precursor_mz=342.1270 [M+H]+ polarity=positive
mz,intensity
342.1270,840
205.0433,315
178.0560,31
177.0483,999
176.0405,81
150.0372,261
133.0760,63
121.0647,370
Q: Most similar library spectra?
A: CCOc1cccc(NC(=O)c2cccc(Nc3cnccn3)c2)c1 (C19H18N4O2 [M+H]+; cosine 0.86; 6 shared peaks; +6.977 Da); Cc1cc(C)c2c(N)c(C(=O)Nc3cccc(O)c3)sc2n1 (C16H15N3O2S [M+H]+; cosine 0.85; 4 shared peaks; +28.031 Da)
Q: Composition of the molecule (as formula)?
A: C18H19N3O2S
Q: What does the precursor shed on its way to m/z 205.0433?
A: C8H11NO
Q: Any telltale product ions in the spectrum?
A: 121.0647 = methoxybenzyl
Q: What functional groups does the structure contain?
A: amide, methoxy, benzene ring, pyridine, thiophene
Q: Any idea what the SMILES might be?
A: COc1ccc(CNC(=O)c2sc3nc(C)cc(C)c3c2N)cc1
Q: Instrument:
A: Orbitrap ID-X, MSn scans merged into one pseudo-MS2
Q: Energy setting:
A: stepped or merged NCE 15/20/40/60
